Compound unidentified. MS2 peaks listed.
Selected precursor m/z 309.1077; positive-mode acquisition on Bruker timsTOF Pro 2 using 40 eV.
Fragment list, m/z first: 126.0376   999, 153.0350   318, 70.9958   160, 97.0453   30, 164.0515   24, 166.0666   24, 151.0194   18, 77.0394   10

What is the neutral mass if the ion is [M+H]+? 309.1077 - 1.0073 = 308.1004 Da.
Against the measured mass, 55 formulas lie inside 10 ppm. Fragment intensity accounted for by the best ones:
C8H17FN8S2 +0.8 ppm, 100%
C15H17FN2O2S +3.1 ppm, 100%
C10H18ClFN6S +5.8 ppm, 100%
C12H15F3N2O4 +6.6 ppm, 99%
The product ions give C15H17FN2O2S and C8H17FN8S2 the same support; formula: C15H17FN2O2S (+3.1 ppm, RDBE 8).
Product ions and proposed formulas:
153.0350 C8H6FO2+, loss of C7H12N2S
126.0376 C6H8NS+, loss of C9H10FNO2
Annotated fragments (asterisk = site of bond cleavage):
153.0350 *Cc1ccc(F)cc1C(=O)O
126.0376 *Cc1csc(CC)n1
The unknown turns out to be 2-({[(2-ethyl-1,3-thiazol-4-yl)methyl](methyl)amino}methyl)-5-fluorobenzoic acid; its formula is C15H17FN2O2S and its SMILES is CCc1nc(CN(C)Cc2ccc(F)cc2C(=O)O)cs1.
